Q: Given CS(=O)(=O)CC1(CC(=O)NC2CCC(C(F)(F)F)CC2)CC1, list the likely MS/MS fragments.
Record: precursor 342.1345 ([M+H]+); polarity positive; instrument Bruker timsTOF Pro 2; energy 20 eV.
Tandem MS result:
TALL (>30%):
175.043 [C7H11O3S+], 342.135 [C14H23F3NO3S+]
MEDIUM (5-30%):
147.048 [C6H11O2S+], 168.100 [C7H13F3N+], 262.142 [C13H19F3NO+]
SHORT (<5%):
81.002 [CH5O2S+], 151.074 [C7H10F3+]
